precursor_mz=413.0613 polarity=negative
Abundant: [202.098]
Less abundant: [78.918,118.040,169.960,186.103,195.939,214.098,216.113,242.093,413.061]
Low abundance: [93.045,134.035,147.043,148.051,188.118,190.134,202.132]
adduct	[M-H]-
formula	C19H19BrN4O2
fragments	216.113 C12H14N3O-, 202.098 C11H12N3O-, 118.040 C6H4N3-
diagnostic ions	78.918 = bromide
smiles	O=C(Cn1c(=O)n(C2CCCC2)c2ncccc21)Nc1ccc(Br)cc1
name	N-(4-BROMOPHENYL)-2-{3-CYCLOPENTYL-2-OXO-1H,2H,3H-IMIDAZO[4,5-B]PYRIDIN-1-YL}ACETAMIDE
instrument	Orbitrap ID-X
collision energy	NCE 45%
